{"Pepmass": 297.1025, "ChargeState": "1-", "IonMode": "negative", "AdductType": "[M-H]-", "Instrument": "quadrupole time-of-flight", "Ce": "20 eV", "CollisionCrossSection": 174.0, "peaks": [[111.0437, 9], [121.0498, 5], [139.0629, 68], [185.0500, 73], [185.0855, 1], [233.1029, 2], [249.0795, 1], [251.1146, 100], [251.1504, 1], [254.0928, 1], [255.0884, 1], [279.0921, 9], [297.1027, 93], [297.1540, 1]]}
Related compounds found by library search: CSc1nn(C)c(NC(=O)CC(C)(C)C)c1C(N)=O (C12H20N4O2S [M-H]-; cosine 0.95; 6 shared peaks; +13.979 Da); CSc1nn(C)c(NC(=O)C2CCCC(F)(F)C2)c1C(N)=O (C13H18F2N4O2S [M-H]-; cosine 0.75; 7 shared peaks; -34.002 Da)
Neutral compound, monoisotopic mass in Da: 298.1100
What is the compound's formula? C12H18N4O3S
Anyone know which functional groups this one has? amide; thioether; pyrazole
What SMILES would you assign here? CSc1nn(C)c(NC(=O)CC2CCCO2)c1C(N)=O
